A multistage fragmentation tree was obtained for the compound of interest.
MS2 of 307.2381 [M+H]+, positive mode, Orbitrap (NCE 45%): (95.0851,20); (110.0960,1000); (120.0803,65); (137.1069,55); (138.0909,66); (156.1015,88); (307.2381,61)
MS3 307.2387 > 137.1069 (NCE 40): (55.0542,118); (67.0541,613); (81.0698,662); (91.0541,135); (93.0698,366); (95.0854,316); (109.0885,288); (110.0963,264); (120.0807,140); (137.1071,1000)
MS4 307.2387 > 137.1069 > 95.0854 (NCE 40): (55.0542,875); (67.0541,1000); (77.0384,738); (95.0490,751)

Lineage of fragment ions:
C18H31N2O2+ -(C10H18O2)-> C8H13N2+ -(CH2N2)-> C7H11+
Anyone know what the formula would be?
C18H30N2O2
Resolved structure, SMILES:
O=C(NC1CCC2(CCOCC2)CC1)C12CCCC1NCC2
State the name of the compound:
rac-(3aR,6aS)-N-{3-oxaspiro[5.5]undecan-9-yl}-octahydrocyclopenta[b]pyrrole-3a-carboxamide
